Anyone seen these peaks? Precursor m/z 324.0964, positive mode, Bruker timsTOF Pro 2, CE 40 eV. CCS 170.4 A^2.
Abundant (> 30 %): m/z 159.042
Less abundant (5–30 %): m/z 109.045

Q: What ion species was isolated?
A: [M+H-H2O]+
Q: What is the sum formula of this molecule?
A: C15H14F3N3O3
Q: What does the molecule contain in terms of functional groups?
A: carboxylic acid, amide, benzene ring, pyrazole, trifluoromethyl
Q: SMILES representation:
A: CN(Cc1cccc(C(F)(F)F)c1)C(=O)c1c(C(=O)O)cnn1C
